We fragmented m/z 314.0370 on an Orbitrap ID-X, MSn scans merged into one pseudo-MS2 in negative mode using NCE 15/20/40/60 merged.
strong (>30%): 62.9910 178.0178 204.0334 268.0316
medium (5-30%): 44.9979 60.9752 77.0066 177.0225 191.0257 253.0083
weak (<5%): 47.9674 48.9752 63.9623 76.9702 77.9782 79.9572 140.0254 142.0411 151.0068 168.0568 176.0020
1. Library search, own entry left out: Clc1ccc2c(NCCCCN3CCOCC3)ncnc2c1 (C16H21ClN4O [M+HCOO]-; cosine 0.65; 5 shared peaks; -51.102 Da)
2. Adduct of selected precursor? [M+HCOO]-
3. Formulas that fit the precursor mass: C9H5F6N3 (+0.1 ppm), C11H12ClN3OS (-0.6 ppm), C7H2F3N9 (+1.0 ppm), C8H10ClF2N3O3 (+3.4 ppm); 16 CHNOPSFCl formulas within 5 ppm
4. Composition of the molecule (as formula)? C11H12ClN3OS
5. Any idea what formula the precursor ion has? C12H13ClN3O3S-
6. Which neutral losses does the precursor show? CH2O2 (formic acid from the adduct) to 268.0316
7. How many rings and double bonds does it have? 7
8. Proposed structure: C[S+]([O-])CCNc1ccc2cc(Cl)cnc2n1
